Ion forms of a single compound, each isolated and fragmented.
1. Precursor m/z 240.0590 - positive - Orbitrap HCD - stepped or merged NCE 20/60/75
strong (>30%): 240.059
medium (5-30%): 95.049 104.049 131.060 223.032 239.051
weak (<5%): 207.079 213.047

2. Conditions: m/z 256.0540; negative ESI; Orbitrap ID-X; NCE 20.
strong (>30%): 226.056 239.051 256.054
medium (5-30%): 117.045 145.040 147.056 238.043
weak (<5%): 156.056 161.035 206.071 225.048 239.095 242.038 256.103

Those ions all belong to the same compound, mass 257.0623 from 240.0590 as [M+H-H2O]+, 257.0613 from 256.0540 as [M-H]-.
Q: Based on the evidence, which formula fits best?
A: C13H11N3OS
Q: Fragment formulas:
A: from the [M-H]- precursor, 239.051 C13H9N3S-, 238.043 C13H8N3S-, 117.045 C7H5N2-
Q: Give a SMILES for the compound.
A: ON=C(Cc1nc2ccccc2[nH]1)c1cccs1
